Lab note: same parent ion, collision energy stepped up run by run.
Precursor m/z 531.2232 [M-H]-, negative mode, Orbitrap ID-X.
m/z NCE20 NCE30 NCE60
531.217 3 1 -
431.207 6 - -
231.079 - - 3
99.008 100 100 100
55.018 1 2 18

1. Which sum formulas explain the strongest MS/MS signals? 99.008 C4H3O3-, 55.018 C3H3O-
2. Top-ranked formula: C28H36O10
3. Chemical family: Prenol lipids / Terpene lactones
4. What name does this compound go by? Dehydroandrographolide succinate
5. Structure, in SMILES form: C=C1CCC2C(C)(COC(=O)CCC(=O)O)C(OC(=O)CCC(=O)O)CCC2(C)C1C=CC1=CCOC1=O
